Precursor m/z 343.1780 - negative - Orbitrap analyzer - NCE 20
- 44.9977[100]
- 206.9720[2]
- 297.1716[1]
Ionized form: [M+HCOO]-
Top-ranked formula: C17H22N4O
Molecular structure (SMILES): CCC(=O)NCc1cccc(-n2cc(C3CCCC3)nn2)c1
Compound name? N-{[3-(4-cyclopentyl-1H-1,2,3-triazol-1-yl)phenyl]methyl}propanamide
